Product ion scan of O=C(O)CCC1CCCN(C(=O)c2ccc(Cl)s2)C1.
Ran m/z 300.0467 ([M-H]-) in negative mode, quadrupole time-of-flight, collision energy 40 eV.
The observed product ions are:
LARGE (>30%) at m/z 116.9578, 220.0791.
MEDIUM (5-30%) at m/z 80.9796, 135.9865, 138.0921, 156.1033, 172.0808, 190.0322.
SMALL (<5%) at m/z 144.0431.
CCS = 178.4
